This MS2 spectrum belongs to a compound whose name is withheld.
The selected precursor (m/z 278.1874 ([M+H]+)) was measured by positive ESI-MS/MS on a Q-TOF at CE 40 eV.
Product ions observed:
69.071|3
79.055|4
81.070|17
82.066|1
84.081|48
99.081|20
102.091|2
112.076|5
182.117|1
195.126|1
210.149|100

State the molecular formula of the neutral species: C15H23N3O2
Propose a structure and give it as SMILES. CC1(C(=O)N2CCCC2Cn2cccn2)CCOCC1
Which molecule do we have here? 1-{[1-(4-methyloxane-4-carbonyl)pyrrolidin-2-yl]methyl}-1H-pyrazole
